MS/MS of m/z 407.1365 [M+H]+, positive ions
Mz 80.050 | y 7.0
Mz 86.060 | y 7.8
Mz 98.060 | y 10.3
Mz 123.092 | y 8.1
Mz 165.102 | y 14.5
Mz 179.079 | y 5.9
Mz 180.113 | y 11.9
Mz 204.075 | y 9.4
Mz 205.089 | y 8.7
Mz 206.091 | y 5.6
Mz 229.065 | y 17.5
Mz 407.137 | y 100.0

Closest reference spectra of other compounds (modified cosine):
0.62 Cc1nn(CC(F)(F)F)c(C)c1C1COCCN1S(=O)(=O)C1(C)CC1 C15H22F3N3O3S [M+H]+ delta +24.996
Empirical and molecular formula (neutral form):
C16H21F3N4O3S
Major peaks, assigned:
229.065 C9H13N2O3S+, 204.075 C8H9F3N3+, 180.113 C9H14N3O+, 179.079 C7H10F3N2+, 165.102 C9H13N2O+, 86.060 C4H8NO+, 80.050 C5H6N+
Structure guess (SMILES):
Cc1nn(CC(F)(F)F)c(C)c1C1COCCN1S(=O)(=O)CC1(C#N)CC1
Which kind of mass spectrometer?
Bruker timsTOF Pro 2
CE:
stepped 20/40/60 eV
Collision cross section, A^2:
181.3
